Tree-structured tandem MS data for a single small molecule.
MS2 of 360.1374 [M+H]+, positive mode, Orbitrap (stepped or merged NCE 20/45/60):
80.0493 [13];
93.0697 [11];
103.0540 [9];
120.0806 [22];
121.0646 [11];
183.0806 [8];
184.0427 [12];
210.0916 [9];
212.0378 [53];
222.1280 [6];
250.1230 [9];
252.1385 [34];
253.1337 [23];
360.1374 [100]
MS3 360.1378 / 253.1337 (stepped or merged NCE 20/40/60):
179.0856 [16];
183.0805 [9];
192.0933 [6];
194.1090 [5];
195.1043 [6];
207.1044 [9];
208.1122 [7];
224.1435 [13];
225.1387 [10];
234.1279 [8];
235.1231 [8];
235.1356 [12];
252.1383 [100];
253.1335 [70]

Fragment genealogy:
C18H22N3O3S+, minus C2H5NO2S gives C16H17N2O+
1. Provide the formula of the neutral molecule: C18H21N3O3S
2. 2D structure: Cc1cc(S(N)(=O)=O)cc(C(=O)N2CCCC2c2ccncc2)c1C
